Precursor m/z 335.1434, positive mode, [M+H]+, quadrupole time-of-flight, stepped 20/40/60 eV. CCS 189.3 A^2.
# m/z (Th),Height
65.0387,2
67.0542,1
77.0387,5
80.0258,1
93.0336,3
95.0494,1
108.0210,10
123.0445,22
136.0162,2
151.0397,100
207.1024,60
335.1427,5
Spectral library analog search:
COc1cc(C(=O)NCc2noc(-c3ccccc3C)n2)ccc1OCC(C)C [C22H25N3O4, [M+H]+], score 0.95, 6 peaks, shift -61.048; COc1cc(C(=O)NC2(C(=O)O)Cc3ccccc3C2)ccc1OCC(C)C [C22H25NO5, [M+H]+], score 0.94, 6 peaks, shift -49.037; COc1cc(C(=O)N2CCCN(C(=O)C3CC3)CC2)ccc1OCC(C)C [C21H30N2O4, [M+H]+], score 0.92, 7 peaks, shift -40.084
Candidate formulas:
C12H25F2O6P (+1.3 ppm), C14H20F6O2 (-1.9 ppm), C17H22N2O3S (+3.0 ppm), C9H19ClN10O2 (-5.9 ppm); 62 CHNOPSFCl formulas within 10 ppm
Anyone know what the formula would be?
C17H22N2O3S
What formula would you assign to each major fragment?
207.1024 C12H15O3+; 151.0397 C8H7O3+; 123.0445 C7H7O2+
Notable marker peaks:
77.0387 = phenyl
Top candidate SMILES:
COc1cc(C(=O)NCc2nc(C)cs2)ccc1OCC(C)C
